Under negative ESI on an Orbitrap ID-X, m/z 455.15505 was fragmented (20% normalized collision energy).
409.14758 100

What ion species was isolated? [M+HCOO]-
Q: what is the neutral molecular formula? C19H21F3N4O3
Ion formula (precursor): C20H22F3N4O5-
Interpreted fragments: 409.14758 C19H20F3N4O3-
Which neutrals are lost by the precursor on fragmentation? CH2O2 (formic acid from the adduct) to 409.14758
Report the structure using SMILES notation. c1cn(CC(=O)N2CCOCC2)nc1NC(=O)c1ccccc1CCC(F)(F)F
